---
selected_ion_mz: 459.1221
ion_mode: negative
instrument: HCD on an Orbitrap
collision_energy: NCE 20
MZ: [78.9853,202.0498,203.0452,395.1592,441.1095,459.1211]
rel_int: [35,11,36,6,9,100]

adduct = [M-H]-
neutral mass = 460.1304
candidate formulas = C22H25Cl2F3N2O (-0.5 ppm), C22H24N2O7S (-2.3 ppm), C14H23ClF6N4O4 (-4.0 ppm); 172 CHNOPSFCl formulas within 5 ppm
formula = C22H24N2O7S
fragments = 441.1095 C22H21N2O6S-; 203.0452 C10H7N2O3-; 202.0498 C11H8NO3-; 78.9853 CH3O2S-
groups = amide; imide; sulfone; methoxy; benzene ring
name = Apremilast
smiles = CCOc1cc(C(CS(C)(=O)=O)N2C(=O)c3cccc(NC(C)=O)c3C2=O)ccc1OC
